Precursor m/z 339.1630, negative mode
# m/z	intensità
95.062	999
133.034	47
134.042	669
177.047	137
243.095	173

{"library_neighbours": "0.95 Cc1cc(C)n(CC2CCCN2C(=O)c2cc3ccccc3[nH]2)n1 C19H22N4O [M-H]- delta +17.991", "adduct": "[M-H]-", "formula": "C19H21FN4O", "rdbe": "11", "smiles": "Cc1cc(C)n(CC2CCCN2C(=O)c2cc3cc(F)ccc3[nH]2)n1", "instrument": "Bruker timsTOF Pro 2", "collision_energy": "40 eV", "ccs": "183.6"}
